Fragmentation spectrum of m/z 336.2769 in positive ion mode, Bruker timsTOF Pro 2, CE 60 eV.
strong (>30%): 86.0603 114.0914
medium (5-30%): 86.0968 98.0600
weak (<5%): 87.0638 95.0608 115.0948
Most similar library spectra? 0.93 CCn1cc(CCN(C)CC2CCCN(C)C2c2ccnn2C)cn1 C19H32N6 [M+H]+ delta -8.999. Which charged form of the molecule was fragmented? [M+H]+. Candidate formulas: C15H34FN5O2 (-0.1 ppm), C17H38ClN3O (-2.1 ppm), C18H33N5O (+3.3 ppm), C15H37N5OS (-6.7 ppm), C17H37NO5 (+7.3 ppm); 6 CHNOPSFCl formulas within 10 ppm. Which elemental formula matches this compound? C18H33N5O. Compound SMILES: CCN(C)C(=O)CCN(C)CC1CCCN(C)C1c1cncn1C.
